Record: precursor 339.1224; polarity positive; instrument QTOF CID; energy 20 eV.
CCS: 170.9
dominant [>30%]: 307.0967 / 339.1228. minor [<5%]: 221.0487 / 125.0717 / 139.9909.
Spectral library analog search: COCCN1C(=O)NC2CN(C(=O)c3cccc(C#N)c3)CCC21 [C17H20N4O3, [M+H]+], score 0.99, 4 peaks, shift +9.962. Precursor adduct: [M+H]+. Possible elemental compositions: C20H18O5 (-0.9 ppm), C15H19ClN4O3 (+1.6 ppm), C15H27ClO2S2 (+3.0 ppm), C16H14N6O3 (+7.1 ppm); 77 CHNOPSFCl formulas within 10 ppm. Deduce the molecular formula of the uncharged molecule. C15H19ClN4O3. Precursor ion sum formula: C15H20ClN4O3+. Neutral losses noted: CH4O (methanol) to 307.0967. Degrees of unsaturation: 8. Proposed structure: COCCN1C(=O)NC2CN(C(=O)c3ccncc3Cl)CCC21. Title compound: (3aR,7aS)-5-(3-chloropyridine-4-carbonyl)-1-(2-methoxyethyl)-octahydro-1H-imidazo[4,5-c]pyridin-2-one.
